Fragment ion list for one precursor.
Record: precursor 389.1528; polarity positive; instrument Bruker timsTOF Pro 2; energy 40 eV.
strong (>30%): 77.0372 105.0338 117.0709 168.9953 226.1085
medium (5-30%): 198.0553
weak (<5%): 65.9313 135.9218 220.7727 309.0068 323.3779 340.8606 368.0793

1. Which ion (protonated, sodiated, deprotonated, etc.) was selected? [M+H]+
2. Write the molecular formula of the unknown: C20H24N2O4S
3. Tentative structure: CC1CN(C(=O)c2cccc(S(=O)(=O)NCc3ccccc3)c2)CC(C)O1
